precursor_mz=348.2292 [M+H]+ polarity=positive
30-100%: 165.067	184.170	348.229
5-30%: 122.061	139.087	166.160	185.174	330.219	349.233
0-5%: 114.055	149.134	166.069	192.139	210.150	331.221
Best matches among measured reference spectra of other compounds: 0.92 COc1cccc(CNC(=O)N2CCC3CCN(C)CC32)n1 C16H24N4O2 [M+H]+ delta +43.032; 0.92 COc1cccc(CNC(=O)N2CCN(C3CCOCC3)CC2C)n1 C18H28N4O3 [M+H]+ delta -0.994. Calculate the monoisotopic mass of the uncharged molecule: 347.2209. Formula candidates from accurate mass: C19H29N3O3 (+3.0 ppm), C19H32ClF2N (+8.0 ppm), C16H30F5NO (-8.2 ppm); 19 CHNOPSFCl formulas within 10 ppm. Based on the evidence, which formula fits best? C19H29N3O3. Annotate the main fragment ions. 184.170 C11H22NO+, 166.160 C11H20N+, 165.067 C8H9N2O2+. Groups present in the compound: alcohol; methoxy; urea; pyridine; pyrrolidine. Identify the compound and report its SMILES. COc1cccc(CNC(=O)N2CCCC2C2CC(C)CCC2O)n1. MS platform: Bruker timsTOF Pro 2. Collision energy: 20 eV. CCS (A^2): 183.9.
